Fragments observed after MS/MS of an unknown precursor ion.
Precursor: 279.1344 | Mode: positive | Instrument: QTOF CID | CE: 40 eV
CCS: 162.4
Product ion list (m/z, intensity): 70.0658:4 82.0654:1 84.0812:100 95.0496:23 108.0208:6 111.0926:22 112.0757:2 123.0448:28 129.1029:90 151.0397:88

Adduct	[M+H]+
Precursor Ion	C14H19N2O4+
Formula	C14H18N2O4
Name	2-hydroxy-5-methoxy-N-(1-methyl-2-oxopiperidin-3-yl)benzamide
Smiles	COc1ccc(O)c(C(=O)NC2CCCN(C)C2=O)c1
